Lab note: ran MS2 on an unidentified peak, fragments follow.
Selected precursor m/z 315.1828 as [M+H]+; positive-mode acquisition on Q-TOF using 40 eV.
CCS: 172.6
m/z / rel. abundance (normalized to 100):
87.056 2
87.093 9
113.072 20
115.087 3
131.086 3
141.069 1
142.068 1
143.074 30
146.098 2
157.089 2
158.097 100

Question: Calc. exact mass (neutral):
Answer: 314.1743
Question: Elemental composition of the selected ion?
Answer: C17H23N4O2+
Question: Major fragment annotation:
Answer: 158.097 C11H12N+, 143.074 C10H9N+, 113.072 C5H9N2O+
Question: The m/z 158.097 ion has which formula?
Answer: C11H12N+
Question: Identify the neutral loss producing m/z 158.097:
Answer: C6H11N3O2
Question: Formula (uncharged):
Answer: C17H22N4O2
Question: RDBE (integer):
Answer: 9
Question: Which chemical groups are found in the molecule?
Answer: lactam, urea, benzene ring, indole, piperazine
Question: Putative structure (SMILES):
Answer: C1(=O)NCCN(C(=O)NCCc2c[nH]c3cc(C)ccc23)C1C
